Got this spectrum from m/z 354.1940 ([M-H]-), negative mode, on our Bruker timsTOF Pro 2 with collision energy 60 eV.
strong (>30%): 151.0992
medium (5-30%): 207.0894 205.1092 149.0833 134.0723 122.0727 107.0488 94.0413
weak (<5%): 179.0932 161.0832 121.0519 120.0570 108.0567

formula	C19H25N5O2
smiles	O=C(C1CN(Cc2ccccc2)CCO1)N1CCC(c2nnc[nH]2)CC1
